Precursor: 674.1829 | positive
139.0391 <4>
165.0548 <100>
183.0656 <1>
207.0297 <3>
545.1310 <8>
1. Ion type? [M+NH4]+
2. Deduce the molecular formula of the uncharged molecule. C30H28N2O15
3. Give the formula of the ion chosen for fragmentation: C30H32N3O15+
4. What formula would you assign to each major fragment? 545.1310 C26H25O13+; 165.0548 C9H9O3+; 139.0391 C7H7O3+
5. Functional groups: carboxylic acid; ester; phenol; methoxy; benzene ring; pyrimidine
6. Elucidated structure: C=C(Oc1cc(C(=O)OCC2OC(n3ccc(=O)[nH]c3=O)C(OC(C)=O)C2OC(=O)c2c(C)cc(O)cc2OC)ccc1O)C(=O)O
7. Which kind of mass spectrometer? Orbitrap ID-X
8. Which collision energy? NCE 20%
